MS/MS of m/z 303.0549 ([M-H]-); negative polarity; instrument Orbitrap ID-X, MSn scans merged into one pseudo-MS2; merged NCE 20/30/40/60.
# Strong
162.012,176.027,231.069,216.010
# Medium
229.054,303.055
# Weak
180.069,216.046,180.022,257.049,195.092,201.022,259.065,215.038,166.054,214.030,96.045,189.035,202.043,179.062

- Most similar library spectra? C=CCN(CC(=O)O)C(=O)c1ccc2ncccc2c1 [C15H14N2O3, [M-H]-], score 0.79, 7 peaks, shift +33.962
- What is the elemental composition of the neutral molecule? C15H13ClN2O3
- Assigned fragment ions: 231.069 C13H12ClN2-; 229.054 C13H10ClN2-; 180.069 C12H8N2-; 162.012 C9H5ClN-
- What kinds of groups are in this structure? carboxylic acid; amide; benzene ring; pyridine; aryl chloride
- Compound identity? 2-[1-(7-chloroquinolin-4-yl)-N-cyclopropylformamido]acetic acid
- Compound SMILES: O=C(O)CN(C(=O)c1ccnc2cc(Cl)ccc12)C1CC1
